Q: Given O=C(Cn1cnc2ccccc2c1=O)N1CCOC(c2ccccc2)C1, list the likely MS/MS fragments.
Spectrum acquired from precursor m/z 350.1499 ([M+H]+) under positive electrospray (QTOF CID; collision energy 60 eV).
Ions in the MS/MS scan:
<mz>86.060 91.055 103.054 105.070 115.055 117.058 117.070 118.065 128.062 129.045 130.066 131.066 132.045 144.081 146.097</mz>
<h>0.16 1.00 0.21 0.74 0.20 0.20 0.21 0.23 0.23 0.60 0.28 0.43 0.35 0.17 0.25</h>
Collision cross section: 188.6
